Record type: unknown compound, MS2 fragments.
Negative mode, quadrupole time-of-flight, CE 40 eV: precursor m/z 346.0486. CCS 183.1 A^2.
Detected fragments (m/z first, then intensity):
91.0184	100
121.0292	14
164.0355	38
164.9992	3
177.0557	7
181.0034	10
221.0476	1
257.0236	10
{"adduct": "[M-H]-", "neutral_mass": "347.0561", "precursor_ion": "C17H13ClNO5-", "fragments": "164.0355 C8H6NO3-, 121.0292 C7H5O2-, 91.0184 C6H3O-", "formula": "C17H14ClNO5", "smiles": "O=C(O)CC(NC(=O)c1cccc2c1OCO2)c1cccc(Cl)c1"}
